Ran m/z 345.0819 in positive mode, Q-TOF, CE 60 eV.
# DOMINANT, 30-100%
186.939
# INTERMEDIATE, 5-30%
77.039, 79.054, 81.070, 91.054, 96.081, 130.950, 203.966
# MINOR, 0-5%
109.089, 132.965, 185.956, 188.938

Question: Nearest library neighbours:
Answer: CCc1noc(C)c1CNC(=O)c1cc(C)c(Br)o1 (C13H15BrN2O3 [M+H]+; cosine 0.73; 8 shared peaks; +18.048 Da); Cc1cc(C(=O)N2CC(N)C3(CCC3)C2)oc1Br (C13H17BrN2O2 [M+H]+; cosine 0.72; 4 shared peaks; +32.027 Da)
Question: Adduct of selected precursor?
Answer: [M+H]+
Question: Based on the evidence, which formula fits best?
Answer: C14H21BrN2O3
Question: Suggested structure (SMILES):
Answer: Cc1cc(C(=O)NC2(CCO)CCN(C)CC2)oc1Br
